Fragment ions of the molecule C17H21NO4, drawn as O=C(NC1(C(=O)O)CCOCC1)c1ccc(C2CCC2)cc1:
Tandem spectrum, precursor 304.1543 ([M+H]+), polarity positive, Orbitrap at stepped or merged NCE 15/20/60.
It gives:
m/z = 100.076; intensity = 8; ion = C5H10NO+
m/z = 103.054; intensity = 8; ion = C8H7+
m/z = 121.065; intensity = 5
m/z = 131.049; intensity = 88; ion = C9H7O+
m/z = 159.080; intensity = 100; ion = C11H11O+
m/z = 304.155; intensity = 7; ion = C17H22NO4+
